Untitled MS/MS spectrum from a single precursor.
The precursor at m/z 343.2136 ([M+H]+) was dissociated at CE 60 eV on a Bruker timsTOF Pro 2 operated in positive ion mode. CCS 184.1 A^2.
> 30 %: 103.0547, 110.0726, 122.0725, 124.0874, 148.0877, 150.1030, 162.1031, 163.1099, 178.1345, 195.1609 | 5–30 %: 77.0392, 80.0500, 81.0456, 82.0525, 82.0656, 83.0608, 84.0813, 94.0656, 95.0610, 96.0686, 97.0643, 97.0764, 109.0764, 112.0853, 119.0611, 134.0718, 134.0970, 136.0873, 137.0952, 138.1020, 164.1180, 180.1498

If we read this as [M+H]+, the neutral should be 343.2136 - 1.0073 = 342.2063 Da.
Accurate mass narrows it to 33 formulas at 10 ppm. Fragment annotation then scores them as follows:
C12H26N10S +0.2 ppm, 86%
C16H27FN4O3 -1.2 ppm, 92%
C19H26N4O2 +2.2 ppm, 92%
C12H23FN10O +6.7 ppm, 92%
C16H30N4O2S -7.7 ppm, 92%
Equal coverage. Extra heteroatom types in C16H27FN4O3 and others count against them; C19H26N4O2 stands (+2.2 ppm, RDBE 9).
Fragments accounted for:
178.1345 C10H16N3+, loss of C9H11NO2
162.1031 C9H12N3+, loss of C10H15NO2
124.0874 C6H10N3+, loss of C13H17NO2
122.0725 C6H8N3+, loss of C13H19NO2
110.0726 C5H8N3+, loss of C14H19NO2
For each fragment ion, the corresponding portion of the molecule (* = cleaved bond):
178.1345 *C1CCCN(c2cc(C)nn2C)C1
110.0726 *N(*)c1cc(C)nn1C
Verdict: (2S)-N-[1-(1,3-dimethyl-1H-pyrazol-5-yl)piperidin-3-yl]-2-hydroxy-3-phenylpropanamide, formula C19H26N4O2, SMILES c1(C)cc(N2CCCC(NC(=O)C(O)Cc3ccccc3)C2)n(C)n1.
